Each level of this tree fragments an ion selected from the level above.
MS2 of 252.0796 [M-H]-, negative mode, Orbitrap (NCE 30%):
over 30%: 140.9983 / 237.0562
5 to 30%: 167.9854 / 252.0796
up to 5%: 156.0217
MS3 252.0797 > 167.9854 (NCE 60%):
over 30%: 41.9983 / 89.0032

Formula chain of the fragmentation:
C13H15ClNO2- -(C6H12)-> C7H3ClNO2-
{"formula": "C13H16ClNO2", "smiles": "COc1ccc(NC(=O)C2CC2(C)C)cc1Cl"}
